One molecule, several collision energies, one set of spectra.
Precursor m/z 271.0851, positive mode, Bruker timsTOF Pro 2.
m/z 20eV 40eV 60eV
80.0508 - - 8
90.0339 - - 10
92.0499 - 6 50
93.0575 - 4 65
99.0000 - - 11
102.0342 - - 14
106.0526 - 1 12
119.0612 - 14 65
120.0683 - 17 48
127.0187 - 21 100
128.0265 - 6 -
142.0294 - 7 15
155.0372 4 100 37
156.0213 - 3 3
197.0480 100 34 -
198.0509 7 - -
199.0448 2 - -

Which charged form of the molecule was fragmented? [M+H]+
For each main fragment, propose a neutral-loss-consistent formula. 197.0480 C9H10ClN2O+; 155.0372 C7H8ClN2+; 142.0294 C9H4NO+; 120.0683 C7H8N2+; 119.0612 C7H7N2+; 106.0526 C6H6N2+; 102.0342 C7H4N+; 92.0499 C6H6N+
What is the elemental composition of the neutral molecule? C12H15ClN2O3
Suggested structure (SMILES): CCOC(=O)CNc1cc(NC(C)=O)ccc1Cl
